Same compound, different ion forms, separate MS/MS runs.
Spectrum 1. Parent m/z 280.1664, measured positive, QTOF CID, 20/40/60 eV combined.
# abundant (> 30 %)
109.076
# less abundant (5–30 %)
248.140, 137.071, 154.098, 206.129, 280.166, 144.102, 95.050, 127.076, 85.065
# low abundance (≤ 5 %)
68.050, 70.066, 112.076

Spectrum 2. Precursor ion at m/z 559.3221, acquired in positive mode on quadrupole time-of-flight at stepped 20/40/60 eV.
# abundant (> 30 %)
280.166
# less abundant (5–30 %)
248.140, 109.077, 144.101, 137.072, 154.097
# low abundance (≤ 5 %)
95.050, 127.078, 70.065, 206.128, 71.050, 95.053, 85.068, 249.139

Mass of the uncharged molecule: 279.1591 from 280.1664 as [M+H]+; 279.1574 from 559.3221 as [2M+H]+.
FORMULA	C14H21N3O3
FRAGMENTS	from the [M+H]+ precursor, 248.140 C13H18N3O2+; 206.129 C11H16N3O+; 154.098 C7H12N3O+; 137.071 C7H9N2O+; 109.076 C6H9N2+
SMILES	COC(=O)CC1(NC(=O)Cc2c(C)n[nH]c2C)CCC1
